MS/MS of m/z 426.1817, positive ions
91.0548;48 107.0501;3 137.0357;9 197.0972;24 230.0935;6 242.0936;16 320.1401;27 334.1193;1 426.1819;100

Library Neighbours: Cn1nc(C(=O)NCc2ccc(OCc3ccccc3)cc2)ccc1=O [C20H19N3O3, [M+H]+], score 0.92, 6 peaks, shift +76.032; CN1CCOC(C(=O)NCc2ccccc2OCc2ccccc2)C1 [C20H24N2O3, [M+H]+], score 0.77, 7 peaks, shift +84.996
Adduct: [M+H]+
Formula: C26H23N3O3
Fragments: 320.1401 C19H18N3O2+, 242.0936 C13H12N3O2+, 197.0972 C14H13O+, 137.0357 C6H5N2O2+, 91.0548 C7H7+
Smiles: Cn1nc(C(=O)N(Cc2ccc(OCc3ccccc3)cc2)c2ccccc2)ccc1=O
Name: N-{[4-(benzyloxy)phenyl]methyl}-1-methyl-6-oxo-N-phenyl-1,6-dihydropyridazine-3-carboxamide
Instrument: Bruker timsTOF Pro 2
Collision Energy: 20 eV
Ccs: 196.6
